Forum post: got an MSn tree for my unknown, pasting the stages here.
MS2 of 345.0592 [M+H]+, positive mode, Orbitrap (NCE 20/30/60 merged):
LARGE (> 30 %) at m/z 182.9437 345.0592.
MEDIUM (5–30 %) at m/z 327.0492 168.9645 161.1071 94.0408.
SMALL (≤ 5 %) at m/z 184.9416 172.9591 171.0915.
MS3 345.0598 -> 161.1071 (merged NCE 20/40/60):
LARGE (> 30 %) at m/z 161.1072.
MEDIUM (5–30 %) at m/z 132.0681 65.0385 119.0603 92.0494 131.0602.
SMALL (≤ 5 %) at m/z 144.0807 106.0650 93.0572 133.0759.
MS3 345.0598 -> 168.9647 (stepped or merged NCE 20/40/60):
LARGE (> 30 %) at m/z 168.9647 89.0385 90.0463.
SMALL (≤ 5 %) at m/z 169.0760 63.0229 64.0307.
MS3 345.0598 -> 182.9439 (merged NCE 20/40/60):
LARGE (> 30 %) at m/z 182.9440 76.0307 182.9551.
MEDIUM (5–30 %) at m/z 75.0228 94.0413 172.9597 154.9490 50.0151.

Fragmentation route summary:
C17H18BrN2O+ -(C7H5BrO)-> C10H13N2+
C17H18BrN2O+ -(C10H14N2)-> C7H4BrO+
- Molecular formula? C17H17BrN2O
- Structure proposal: O=C(Nc1ccccc1N1CCCC1)c1ccccc1Br
